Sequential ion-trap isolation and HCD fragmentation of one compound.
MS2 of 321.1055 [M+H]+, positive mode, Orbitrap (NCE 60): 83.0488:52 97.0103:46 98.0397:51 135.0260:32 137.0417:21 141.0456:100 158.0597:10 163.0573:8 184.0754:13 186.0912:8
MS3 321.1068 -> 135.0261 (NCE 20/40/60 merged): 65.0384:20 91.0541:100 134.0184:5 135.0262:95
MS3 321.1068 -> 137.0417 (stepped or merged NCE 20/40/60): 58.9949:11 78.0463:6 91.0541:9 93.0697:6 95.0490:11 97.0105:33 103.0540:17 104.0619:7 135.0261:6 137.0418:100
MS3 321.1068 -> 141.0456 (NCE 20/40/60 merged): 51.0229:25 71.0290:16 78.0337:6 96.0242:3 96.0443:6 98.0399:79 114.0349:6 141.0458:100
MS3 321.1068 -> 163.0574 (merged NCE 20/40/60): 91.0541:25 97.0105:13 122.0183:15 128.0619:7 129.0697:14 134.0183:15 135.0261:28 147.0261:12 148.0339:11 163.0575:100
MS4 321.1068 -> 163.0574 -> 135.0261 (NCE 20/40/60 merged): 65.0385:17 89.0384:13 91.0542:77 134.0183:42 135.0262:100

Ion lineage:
C16H18FN2O2S+ -(C8H11FN2O2)-> C8H7S+
C16H18FN2O2S+ -(C8H9FN2O2)-> C8H9S+
C16H18FN2O2S+ -(C10H12OS)-> C6H6FN2O+
C16H18FN2O2S+ -(C6H7FN2O2)-> C10H11S+ -(C2H4)-> C8H7S+
FORMULA: C16H17FN2O2S
SMILES: O=C(NC(c1cccs1)C1CCOCC1)c1cncc(F)c1
